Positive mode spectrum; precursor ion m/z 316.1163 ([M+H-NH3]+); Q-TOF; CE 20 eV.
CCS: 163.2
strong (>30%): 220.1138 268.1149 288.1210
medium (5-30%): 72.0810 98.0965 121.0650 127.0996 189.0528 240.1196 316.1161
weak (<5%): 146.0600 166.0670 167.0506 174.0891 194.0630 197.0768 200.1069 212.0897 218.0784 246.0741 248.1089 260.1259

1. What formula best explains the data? C15H19F3N2O3
2. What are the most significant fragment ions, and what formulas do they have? 288.1210 C14H17F3NO2+; 268.1149 C14H16F2NO2+; 240.1196 C13H16F2NO+; 189.0528 C9H8F3O+; 72.0810 C4H10N+
3. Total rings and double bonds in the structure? 6
4. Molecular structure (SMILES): CC(Oc1ccccc1C(F)(F)F)C(=O)NCC(C)(C)C(N)=O
